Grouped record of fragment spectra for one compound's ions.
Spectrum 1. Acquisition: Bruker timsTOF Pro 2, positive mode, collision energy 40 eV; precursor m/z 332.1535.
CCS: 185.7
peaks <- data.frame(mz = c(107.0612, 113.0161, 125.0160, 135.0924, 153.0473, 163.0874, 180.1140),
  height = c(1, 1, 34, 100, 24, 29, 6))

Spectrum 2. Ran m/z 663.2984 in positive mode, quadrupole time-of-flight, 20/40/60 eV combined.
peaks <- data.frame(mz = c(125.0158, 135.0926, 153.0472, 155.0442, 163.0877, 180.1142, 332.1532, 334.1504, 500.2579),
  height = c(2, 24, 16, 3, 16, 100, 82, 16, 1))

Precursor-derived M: 331.1462 from 332.1535 as [M+H]+, 331.1456 from 663.2984 as [2M+H]+.
{"formula": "C18H22ClN3O", "fragments": "from the [2M+H]+ precursor, 332.1532 C18H23ClN3O+, 153.0472 C9H10Cl+", "smiles": "CC(C)(NC(=O)Cc1n[nH]c2c1CCCC2)c1cccc(Cl)c1"}
